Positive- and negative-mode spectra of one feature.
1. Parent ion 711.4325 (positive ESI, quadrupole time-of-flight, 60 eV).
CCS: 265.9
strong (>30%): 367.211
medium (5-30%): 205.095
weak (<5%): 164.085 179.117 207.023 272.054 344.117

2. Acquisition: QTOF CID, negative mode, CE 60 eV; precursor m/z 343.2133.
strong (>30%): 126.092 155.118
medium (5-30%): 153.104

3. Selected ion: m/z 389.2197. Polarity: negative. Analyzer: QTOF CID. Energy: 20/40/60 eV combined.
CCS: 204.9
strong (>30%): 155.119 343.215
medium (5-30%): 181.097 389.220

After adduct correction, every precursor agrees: 344.2216 from 711.4325 as [2M+Na]+, 344.2206 from 343.2133 as [M-H]-, 344.2215 from 389.2197 as [M+HCOO]-.
{"formula": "C19H28N4O2", "fragments": "from the [M+HCOO]- precursor, 343.215 C19H27N4O2-, 181.097 C9H13N2O2-, 155.119 C8H15N2O-", "smiles": "O=C(NCCNC(=O)C1CCCC1)NC1CCN(c2ccccc2)C1"}
